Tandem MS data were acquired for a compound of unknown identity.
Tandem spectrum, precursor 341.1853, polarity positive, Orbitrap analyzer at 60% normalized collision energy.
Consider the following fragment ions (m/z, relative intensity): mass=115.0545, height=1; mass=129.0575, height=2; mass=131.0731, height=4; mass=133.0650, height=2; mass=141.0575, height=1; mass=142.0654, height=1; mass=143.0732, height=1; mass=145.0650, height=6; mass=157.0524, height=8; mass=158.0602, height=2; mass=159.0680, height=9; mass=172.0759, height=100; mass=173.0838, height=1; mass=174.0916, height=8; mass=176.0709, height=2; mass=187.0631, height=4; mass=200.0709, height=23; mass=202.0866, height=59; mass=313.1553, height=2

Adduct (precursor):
[M+H]+
Formula:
C20H24N2O3
Give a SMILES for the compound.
COc1ccc2nc(C)c(C(=O)N3CCOCC4(CCC4)C3)cc2c1
